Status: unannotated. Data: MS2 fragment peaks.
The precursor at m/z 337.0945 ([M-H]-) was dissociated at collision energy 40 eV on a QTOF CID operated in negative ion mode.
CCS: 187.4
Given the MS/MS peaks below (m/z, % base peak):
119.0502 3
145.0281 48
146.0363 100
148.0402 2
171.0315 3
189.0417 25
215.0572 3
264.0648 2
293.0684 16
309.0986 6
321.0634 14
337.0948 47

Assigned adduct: [M-H]-. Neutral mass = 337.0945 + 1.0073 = 338.1018 Da.
Mass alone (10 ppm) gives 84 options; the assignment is C17H14N4O4, error +0.8 ppm, RDBE 13.
Breaking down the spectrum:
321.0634 C16H9N4O4-, loss of CH4
309.0986 C16H13N4O3-, loss of carbon monoxide (CO)
293.0684 C15H9N4O3-, loss of C2H4O
189.0417 C8H5N4O2-, loss of C9H8O2
146.0363 C7H4N3O-, loss of C10H9NO3
145.0281 C9H5O2-, loss of C8H8N4O2
119.0502 C8H7O-, loss of C9H6N4O3
Parts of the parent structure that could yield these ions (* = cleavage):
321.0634 *C(NC(=O)c1cc2c(=O)[nH]cnc2cn1)c1ccc2c(c1)OCO2
189.0417 *NC(=O)c1cc2c(=O)[nH]cnc2cn1
146.0363 *c1cc2c(=O)[nH]cnc2cn1
Structure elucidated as CC(NC(=O)c1cc2c(=O)[nH]cnc2cn1)c1ccc2c(c1)OCO2; its formula is C17H14N4O4.
